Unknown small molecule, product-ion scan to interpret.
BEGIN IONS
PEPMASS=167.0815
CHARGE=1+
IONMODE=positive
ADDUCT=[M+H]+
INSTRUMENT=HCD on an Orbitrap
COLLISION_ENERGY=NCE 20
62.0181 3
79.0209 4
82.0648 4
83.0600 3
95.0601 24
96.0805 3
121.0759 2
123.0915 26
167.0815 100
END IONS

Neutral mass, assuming [M+H]+: 167.0815 - 1.0073 = 166.0742 Da.
Lone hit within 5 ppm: C8H10N2O2; error 0.0 ppm; RDBE 5.
With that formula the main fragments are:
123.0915 C7H11N2+, loss of carbon dioxide (CO2)
95.0601 C5H7N2+, loss of C3H4O2
The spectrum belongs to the C8H10N2O2 compound Cn1ncc(C2CC2)c1C(=O)O.
